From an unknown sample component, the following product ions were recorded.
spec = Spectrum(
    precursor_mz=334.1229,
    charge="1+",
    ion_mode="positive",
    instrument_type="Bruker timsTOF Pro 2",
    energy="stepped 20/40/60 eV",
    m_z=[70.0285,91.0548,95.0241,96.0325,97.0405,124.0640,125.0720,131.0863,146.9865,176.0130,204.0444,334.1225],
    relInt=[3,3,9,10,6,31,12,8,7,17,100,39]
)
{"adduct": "[M+H]+", "formula": "C16H19N3O3S", "smiles": "O=S(=O)(NC1CCCc2ccccc21)c1cnn2c1OCCC2", "name": "N-(1,2,3,4-tetrahydronaphthalen-1-yl)-5H,6H,7H-pyrazolo[3,2-b][1,3]oxazine-3-sulfonamide"}
